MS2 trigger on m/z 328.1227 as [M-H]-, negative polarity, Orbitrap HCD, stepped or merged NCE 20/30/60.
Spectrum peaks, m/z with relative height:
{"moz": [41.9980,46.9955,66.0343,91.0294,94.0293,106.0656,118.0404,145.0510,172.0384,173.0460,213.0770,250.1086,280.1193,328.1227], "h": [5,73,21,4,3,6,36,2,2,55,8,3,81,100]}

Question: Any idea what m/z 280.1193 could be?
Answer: C15H14N5O-
Question: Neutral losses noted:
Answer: CH4S (methanethiol) to 280.1193
Question: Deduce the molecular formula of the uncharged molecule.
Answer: C16H19N5OS
Question: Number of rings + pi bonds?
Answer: 10
Question: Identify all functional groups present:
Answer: amide; thioether; pyridine
Question: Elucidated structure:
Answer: CSCCC(C(=O)NCc1nnc2ccccn12)n1cccc1
